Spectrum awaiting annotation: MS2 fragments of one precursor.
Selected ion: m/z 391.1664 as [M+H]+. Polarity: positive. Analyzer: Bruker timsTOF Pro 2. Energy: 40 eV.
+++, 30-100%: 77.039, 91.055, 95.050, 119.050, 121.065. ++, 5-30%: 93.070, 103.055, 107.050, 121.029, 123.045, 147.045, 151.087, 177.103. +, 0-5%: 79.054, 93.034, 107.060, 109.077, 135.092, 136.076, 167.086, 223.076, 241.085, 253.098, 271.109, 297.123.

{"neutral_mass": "390.1580", "precursor_ion": "C23H23N2O4+", "formula": "C23H22N2O4", "rdbe": "14", "groups": "amide, benzene ring", "smiles": "N(C(C)=O)c1ccc(NC(=O)c2ccccc2OCCOc2ccccc2)cc1"}
